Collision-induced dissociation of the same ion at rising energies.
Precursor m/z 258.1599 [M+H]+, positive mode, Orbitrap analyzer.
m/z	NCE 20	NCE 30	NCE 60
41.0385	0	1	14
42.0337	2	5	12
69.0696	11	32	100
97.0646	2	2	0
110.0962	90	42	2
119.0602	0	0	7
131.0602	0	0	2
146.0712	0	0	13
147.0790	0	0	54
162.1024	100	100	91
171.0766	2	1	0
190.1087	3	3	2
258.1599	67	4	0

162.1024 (C9H12N3+) dominates at low energy and 69.0696 (C5H9+) at high energy.
Q: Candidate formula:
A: C15H19N3O
Q: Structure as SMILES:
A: CN(C(=O)C1CCCC1)c1nc2ccccc2n1C
Q: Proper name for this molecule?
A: N-methyl-N-(1-methyl-1H-1,3-benzodiazol-2-yl)cyclopentanecarboxamide
